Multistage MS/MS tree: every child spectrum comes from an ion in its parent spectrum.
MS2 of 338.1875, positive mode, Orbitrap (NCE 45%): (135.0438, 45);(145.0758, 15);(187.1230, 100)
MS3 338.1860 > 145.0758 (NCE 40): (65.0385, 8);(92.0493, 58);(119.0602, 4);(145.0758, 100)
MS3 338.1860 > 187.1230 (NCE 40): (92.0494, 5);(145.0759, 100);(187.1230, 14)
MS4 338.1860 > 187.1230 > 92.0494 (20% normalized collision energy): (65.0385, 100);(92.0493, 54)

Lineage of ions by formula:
C20H24N3O2+ -(C11H15NO2)-> C9H9N2+
C20H24N3O2+ -(C8H9NO2)-> C12H15N2+ -(C6H9N)-> C6H6N+
- Selected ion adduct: [M+H]+
- What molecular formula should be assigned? C20H23N3O2
- Inferred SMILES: COc1ccccc1C(=O)NCCc1nc2ccccc2n1CCC
